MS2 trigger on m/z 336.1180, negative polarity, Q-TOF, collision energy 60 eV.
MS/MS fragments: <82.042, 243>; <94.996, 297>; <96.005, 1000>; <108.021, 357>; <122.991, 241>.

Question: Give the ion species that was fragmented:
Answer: [M-H]-
Question: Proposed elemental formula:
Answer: C19H19N3OS
Question: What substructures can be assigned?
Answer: amide, benzene ring, thiophene, pyrazole
Question: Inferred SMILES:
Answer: O=C(Cc1cccs1)Nc1ccnn1C1CCCc2ccccc21
Question: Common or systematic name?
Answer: N-[1-(1,2,3,4-tetrahydronaphthalen-1-yl)-1H-pyrazol-5-yl]-2-(thiophen-2-yl)acetamide
